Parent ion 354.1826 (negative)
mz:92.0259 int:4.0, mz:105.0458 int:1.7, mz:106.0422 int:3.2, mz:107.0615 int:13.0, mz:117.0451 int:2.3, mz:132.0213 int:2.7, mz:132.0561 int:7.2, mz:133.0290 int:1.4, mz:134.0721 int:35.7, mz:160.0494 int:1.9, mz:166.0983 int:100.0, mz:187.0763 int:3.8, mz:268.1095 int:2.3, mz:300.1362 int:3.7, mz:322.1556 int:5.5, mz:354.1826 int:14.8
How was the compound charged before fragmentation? [M-H]-
Neutral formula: C20H25N3O3
Write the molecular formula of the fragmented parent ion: C20H24N3O3-
Major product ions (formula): 166.0983 C8H12N3O-; 134.0721 C7H8N3-; 107.0615 C6H7N2-
Putative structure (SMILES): CC=CCOc1cccc(CC(=O)N2CC(OC)CC2c2ncc[nH]2)c1
Instrument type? Bruker timsTOF Pro 2
Which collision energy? 20/40/60 eV combined
Collision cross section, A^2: 186.4
